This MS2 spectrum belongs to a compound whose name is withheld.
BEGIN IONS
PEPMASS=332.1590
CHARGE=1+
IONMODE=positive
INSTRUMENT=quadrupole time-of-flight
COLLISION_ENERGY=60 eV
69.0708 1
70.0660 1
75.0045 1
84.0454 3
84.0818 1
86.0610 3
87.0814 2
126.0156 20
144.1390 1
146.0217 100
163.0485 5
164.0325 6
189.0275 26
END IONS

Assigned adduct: [M+H]+. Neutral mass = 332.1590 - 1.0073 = 331.1517 Da.
Exam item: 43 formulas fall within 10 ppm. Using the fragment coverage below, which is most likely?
C10H18FN9O3 +0.2 ppm, 100%
C15H20F3N3O2 +2.9 ppm, 100%
C13H17N9O2 +3.6 ppm, 100%
Fragment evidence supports C15H20F3N3O2 and C13H17N9O2 equally; accepted formula C15H20F3N3O2 at +2.9 ppm with RDBE 6.
Product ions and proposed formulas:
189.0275 C7H4F3N2O+, loss of C8H17NO
163.0485 C6H6F3N2+, loss of C9H15NO2
146.0217 C6H3F3N+, loss of C9H18N2O2
86.0610 C4H8NO+, loss of C11H13F3N2O
84.0454 C4H6NO+, loss of C11H15F3N2O
The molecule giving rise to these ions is CC(C)C1CN(C(=O)Nc2cc(C(F)(F)F)ccn2)CCCO1 (C15H20F3N3O2).
